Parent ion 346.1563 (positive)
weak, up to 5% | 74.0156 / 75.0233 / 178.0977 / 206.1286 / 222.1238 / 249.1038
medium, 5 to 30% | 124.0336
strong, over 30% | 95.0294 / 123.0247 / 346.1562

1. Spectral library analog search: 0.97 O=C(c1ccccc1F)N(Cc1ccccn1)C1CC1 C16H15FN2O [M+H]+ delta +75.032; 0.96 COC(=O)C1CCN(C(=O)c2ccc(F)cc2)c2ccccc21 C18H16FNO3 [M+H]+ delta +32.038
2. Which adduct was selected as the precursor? [M+H]+
3. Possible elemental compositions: C18H20FN3O3 (+0.4 ppm), C15H25Cl2N5 (+0.9 ppm), C12H25ClFN3O5 (+6.8 ppm), C26H19N (-7.9 ppm), C11H23N9S2 (-8.0 ppm); 57 CHNOPSFCl formulas within 10 ppm
4. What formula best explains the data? C18H20FN3O3
5. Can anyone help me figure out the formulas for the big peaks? 178.0977 C9H12N3O+; 124.0336 C7H5FO+; 123.0247 C7H4FO+; 95.0294 C6H4F+; 75.0233 C6H3+
6. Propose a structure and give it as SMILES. CCc1ocnc1C(=O)N1CCCN(C(=O)c2ccc(F)cc2)CC1
7. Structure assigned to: 1-(5-ethyl-1,3-oxazole-4-carbonyl)-4-(4-fluorobenzoyl)-1,4-diazepane
8. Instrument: Bruker timsTOF Pro 2
9. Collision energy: stepped 20/40/60 eV
10. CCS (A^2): 178.0
